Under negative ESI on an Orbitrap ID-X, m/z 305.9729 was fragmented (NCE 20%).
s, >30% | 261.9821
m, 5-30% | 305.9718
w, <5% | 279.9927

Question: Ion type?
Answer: [M-H]-
Question: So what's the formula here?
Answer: C14H7Cl2NO3
Question: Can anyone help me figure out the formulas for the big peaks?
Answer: 261.9821 C13H6Cl2NO-
Question: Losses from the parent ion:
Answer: CO2 (carbon dioxide) to 261.9821
Question: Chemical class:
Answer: Organoheterocyclic compounds > Azoles > Oxazoles
Question: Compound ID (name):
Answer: Tafamidis
Question: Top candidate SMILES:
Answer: O=C(O)c1ccc2nc(-c3cc(Cl)cc(Cl)c3)oc2c1
